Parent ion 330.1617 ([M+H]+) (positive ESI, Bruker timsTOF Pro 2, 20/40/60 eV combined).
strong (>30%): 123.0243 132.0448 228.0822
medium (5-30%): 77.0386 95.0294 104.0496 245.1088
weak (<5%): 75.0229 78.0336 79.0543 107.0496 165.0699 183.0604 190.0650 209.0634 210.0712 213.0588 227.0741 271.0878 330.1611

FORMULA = C18H20FN3O2
GROUPS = amide; urea; benzene ring; aryl fluoride
SMILES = CC(C)NC(=O)NCc1cccc(NC(=O)c2ccc(F)cc2)c1
